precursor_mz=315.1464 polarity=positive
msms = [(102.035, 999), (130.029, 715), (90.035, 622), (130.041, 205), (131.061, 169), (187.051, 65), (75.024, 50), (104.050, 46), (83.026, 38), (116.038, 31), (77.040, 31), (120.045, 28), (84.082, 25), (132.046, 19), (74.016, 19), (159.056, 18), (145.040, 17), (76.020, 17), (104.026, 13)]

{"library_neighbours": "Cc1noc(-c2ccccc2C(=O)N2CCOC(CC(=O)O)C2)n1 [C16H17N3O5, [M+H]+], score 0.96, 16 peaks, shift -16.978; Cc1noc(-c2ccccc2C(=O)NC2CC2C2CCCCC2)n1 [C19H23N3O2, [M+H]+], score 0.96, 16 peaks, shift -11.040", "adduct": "[M+H]+", "candidate_formulas": "C13H27FO3S2 (+1.8 ppm), C16H18N4O3 (+3.9 ppm), C11H24FN2O5P (-5.0 ppm), C13H22ClF3N2O (+5.9 ppm), C13H19F5N2O (-8.4 ppm); 40 CHNOPSFCl formulas within 10 ppm", "formula": "C16H18N4O3", "fragments": "187.051 C10H7N2O2+, 131.061 C8H7N2+, 130.029 C8H4NO+, 102.035 C7H4N+, 90.035 C6H4N+", "smiles": "Cc1noc(-c2ccccc2C(=O)NC2CCCCNC2=O)n1", "instrument": "Bruker timsTOF Pro 2", "collision_energy": "60 eV"}
